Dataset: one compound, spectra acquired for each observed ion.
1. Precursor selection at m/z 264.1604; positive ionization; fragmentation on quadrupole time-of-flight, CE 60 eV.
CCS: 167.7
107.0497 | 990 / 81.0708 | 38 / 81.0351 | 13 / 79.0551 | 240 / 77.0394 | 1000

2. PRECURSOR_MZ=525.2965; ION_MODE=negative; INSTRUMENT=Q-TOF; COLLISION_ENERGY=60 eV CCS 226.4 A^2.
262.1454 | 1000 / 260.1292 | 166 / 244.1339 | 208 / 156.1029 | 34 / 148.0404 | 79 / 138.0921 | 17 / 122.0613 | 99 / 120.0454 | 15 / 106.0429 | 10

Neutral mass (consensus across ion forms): 263.1531 from 264.1604 as [M+H]+, 263.1519 from 525.2965 as [2M-H]-
1. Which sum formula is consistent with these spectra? C15H21NO3
2. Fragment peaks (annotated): from the [2M-H]- precursor, 262.1454 C15H20NO3-; 244.1339 C15H18NO2-; 156.1029 C8H14NO2-; 148.0404 C8H6NO2-; 122.0613 C7H8NO-
3. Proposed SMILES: O=C(CC1CCCCC1O)NCc1cccc(O)c1
